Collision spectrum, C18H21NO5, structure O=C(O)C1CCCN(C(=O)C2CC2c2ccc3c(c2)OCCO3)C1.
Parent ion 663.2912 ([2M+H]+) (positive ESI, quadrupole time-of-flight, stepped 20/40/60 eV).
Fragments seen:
332.150 999
314.139 50
203.071 441
175.076 53
130.087 86
112.076 22
CCS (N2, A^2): 260.7
